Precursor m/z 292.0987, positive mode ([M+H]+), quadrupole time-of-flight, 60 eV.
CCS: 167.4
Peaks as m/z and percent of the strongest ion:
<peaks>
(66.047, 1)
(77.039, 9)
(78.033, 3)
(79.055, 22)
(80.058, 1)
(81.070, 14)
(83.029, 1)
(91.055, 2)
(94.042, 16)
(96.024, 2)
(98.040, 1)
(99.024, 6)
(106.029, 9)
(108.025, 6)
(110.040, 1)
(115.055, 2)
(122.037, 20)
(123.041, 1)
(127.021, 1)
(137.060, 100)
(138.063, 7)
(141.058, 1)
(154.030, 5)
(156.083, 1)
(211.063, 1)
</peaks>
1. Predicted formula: C15H14FNO4
2. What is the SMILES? CCc1cc(C)c(C(=O)Nc2cc(C(=O)O)ccc2F)o1
